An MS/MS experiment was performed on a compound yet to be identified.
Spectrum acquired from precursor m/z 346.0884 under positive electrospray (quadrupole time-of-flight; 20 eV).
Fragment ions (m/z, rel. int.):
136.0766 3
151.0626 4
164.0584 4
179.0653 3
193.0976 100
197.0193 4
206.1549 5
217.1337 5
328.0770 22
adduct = [M+H]+
formula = C15H20ClNO4S
groups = carboxylic acid, sulfonamide, benzene ring, piperidine, aryl chloride
smiles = O=C(O)CCCC1CCCCN1S(=O)(=O)c1ccc(Cl)cc1
